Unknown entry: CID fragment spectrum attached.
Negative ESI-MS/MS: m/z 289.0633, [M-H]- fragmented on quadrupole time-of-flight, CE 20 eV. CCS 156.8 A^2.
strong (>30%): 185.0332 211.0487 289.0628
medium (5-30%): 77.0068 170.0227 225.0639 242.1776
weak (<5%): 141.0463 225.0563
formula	C12H13F3N2OS
smiles	CC(CS(C)=O)Nc1cc(C#N)ccc1C(F)(F)F
name	3-[(1-methanesulfinylpropan-2-yl)amino]-4-(trifluoromethyl)benzonitrile
